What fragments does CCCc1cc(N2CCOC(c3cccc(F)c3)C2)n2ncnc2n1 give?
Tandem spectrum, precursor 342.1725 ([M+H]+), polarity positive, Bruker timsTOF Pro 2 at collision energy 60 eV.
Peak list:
{"peakList": [[95.0362, 974], [109.0507, 636], [121.0527, 229], [122.0587, 218], [134.0605, 544, "C8H8NO+"], [137.0829, 999], [148.0755, 884, "C9H10NO+"], [149.0735, 371], [161.0732, 619], [174.0777, 348, "C8H8N5+"], [175.0861, 951]]}
